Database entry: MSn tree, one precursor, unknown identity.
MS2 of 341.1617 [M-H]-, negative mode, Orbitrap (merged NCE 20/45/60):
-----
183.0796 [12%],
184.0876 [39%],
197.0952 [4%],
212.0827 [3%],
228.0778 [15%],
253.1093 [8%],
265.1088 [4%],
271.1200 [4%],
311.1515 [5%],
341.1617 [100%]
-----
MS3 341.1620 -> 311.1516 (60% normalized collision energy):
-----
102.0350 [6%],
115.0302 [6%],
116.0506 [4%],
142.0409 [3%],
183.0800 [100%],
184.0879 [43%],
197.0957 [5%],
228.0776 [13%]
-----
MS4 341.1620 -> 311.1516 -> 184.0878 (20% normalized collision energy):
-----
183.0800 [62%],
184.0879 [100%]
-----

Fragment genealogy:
C18H21N4O3- -(CH2O)-> C17H19N4O2- -(C6H9NO2)-> C11H10N3-
Composition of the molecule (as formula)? C18H22N4O3. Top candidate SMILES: O=C(c1ccc(-c2n[nH]c(C3CC3)n2)cc1)N1CCOCC1CCO.
